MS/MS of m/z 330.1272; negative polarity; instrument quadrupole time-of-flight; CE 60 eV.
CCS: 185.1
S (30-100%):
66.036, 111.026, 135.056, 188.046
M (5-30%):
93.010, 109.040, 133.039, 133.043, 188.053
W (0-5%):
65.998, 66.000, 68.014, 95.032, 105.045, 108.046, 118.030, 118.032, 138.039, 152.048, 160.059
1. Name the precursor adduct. [M-H]-
2. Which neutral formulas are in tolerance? C10H18FN9OS (+1.7 ppm), C9H20ClF2N7O2 (+2.9 ppm), C11H20F3N3O5 (-3.1 ppm), C17H18FN3O3 (+3.8 ppm), C14H20ClF2N5 (-9.2 ppm); 55 CHNOPSFCl formulas within 10 ppm
3. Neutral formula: C17H18FN3O3
4. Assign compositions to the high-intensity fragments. 188.046 C9H6N3O2-, 135.056 C7H7N2O-, 111.026 C6H4FO-
5. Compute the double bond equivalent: 10
6. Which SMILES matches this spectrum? O=C(NC(C)c1cc(F)ccc1OC)c1cc(=O)[nH]c(C2CC2)n1
7. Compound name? 2-cyclopropyl-N-[1-(5-fluoro-2-methoxyphenyl)ethyl]-6-oxo-1,6-dihydropyrimidine-4-carboxamide
